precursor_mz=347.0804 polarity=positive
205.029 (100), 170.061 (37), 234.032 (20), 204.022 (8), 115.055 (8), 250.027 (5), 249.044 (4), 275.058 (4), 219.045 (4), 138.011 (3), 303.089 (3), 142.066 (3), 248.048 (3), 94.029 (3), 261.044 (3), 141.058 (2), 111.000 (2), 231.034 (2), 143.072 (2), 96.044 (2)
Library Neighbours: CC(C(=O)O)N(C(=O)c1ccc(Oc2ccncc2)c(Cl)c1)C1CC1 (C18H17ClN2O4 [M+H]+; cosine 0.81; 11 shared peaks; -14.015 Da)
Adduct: [M+H]+
Candidate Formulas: C7H15F5N4O4S (-0.8 ppm), C17H15ClN2O4 (+3.1 ppm), C12H13ClF2N6O2 (-7.3 ppm), C11H15F4N2O4P (+7.4 ppm), C14H15FO9 (+9.0 ppm); 113 CHNOPSFCl formulas within 10 ppm
Formula: C17H15ClN2O4
Fragments: 303.089 C16H16ClN2O2+; 275.058 C14H12ClN2O2+; 250.027 C12H9ClNO3+; 249.044 C12H10ClN2O2+; 234.032 C12H9ClNO2+; 204.022 C11H7ClNO+; 170.061 C11H8NO+; 138.011 C7H5ClN+
Neutral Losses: CO2 (carbon dioxide) to 303.089
Rdbe: 11
Groups: carboxylic acid, amide, benzene ring, pyridine, pyrrolidine, aryl chloride
Smiles: C1CC(C(=O)O)N(C(=O)c2ccc(Oc3ccncc3)c(Cl)c2)C1
Name: 1-[3-chloro-4-(pyridin-4-yloxy)benzoyl]pyrrolidine-2-carboxylic acid
Instrument: Bruker timsTOF Pro 2
Collision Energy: 60 eV
Ccs: 184.9
